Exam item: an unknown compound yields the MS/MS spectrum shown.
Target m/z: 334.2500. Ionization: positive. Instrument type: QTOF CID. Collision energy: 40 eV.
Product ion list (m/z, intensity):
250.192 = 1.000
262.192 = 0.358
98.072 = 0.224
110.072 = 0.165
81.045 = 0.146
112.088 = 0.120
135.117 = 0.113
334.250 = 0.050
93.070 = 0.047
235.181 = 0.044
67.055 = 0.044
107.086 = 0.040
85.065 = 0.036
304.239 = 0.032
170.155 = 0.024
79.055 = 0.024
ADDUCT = [M+H]+
FORMULA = C19H31N3O2
SMILES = Cc1nn(C2CCOCC2)cc1NC(=O)CCCC1CCCCC1
